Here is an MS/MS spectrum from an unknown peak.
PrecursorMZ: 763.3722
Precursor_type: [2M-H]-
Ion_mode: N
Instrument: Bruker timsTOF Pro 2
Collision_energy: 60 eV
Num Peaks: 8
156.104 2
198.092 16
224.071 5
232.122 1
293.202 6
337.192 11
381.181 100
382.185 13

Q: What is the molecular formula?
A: C22H26N2O4
Q: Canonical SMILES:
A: C1CCN(C(=O)c2cccn(Cc3cccc(C)c3)c2=O)C(CCC(=O)O)C1
Q: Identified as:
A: 3-(1-{1-[(3-methylphenyl)methyl]-2-oxo-1,2-dihydropyridine-3-carbonyl}piperidin-2-yl)propanoic acid
